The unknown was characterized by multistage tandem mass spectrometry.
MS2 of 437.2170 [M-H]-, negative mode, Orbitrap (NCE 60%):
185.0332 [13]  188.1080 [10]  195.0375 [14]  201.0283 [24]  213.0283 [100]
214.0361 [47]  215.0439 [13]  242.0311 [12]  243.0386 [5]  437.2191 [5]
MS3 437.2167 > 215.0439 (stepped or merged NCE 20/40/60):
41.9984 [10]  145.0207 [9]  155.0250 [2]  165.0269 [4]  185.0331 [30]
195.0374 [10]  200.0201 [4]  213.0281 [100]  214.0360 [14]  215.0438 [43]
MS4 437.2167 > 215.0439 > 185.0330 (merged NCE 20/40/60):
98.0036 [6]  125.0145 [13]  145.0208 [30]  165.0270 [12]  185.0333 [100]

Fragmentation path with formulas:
C22H28F3N4O2- -(C13H22N2O)-> C9H6F3N2O- -(CH2O)-> C8H4F3N2-
1. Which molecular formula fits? C22H29F3N4O2
2. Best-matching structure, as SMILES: CC(C(=O)N1CC(=O)Nc2cc(C(F)(F)F)ccc21)N1CCCC2(CCN(C)CC2)C1
